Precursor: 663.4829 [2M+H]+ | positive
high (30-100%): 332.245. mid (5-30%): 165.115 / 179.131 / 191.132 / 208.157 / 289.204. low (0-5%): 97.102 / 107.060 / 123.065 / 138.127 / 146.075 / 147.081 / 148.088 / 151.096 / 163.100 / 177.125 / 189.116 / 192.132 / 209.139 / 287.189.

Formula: C18H29N5O
Smiles: Cc1nnc(C2CN(C)CC23CN(C(=O)CC2CC(C)(C)C2)C3)[nH]1
Instrument: Bruker timsTOF Pro 2
Collision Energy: 60 eV
Ccs: 271.5
